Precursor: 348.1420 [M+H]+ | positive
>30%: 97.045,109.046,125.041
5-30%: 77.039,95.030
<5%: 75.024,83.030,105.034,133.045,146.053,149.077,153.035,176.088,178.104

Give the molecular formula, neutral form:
C19H19F2NO3
Precursor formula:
C19H20F2NO3+
Double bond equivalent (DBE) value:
10
Compound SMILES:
O=C(O)C(c1ccc(F)cc1)N1CCC(O)(Cc2ccc(F)cc2)C1
Instrument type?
Bruker timsTOF Pro 2
CE:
60 eV
